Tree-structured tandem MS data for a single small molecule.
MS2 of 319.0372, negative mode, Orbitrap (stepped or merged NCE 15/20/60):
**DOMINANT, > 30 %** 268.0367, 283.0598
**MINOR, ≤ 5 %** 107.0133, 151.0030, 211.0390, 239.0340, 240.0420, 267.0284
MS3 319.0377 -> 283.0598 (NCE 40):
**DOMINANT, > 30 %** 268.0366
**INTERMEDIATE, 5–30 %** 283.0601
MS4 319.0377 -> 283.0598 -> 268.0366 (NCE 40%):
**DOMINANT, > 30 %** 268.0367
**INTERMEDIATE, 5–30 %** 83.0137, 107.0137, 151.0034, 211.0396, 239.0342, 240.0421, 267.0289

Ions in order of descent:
C16H12ClO5- -(ClH)-> C16H11O5- -(CH3)-> C15H8O5-
Adduct:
[M+Cl]-
Chemical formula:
C16H12O5
Natural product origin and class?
Shikimates and Phenylpropanoids / Flavonoids
Write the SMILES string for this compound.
c1(-c2ccc(OC)cc2)cc(=O)c2c(O)cc(O)cc2o1
Which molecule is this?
acacetin
